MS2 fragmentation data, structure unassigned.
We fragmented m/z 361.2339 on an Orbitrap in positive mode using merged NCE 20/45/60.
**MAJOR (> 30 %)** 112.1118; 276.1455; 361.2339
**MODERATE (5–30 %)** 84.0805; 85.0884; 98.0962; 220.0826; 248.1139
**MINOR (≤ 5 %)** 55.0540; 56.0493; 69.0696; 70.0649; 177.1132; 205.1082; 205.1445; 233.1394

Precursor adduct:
[M+H]+
State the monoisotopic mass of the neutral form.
360.2274
Formula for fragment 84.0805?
C5H10N+
Write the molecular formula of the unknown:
C18H28N6O2
Double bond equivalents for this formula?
8
SMILES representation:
Cn1c(=O)[nH]c(=O)c2c1nc(N1CCCCC1)n2CCN1CCCCC1
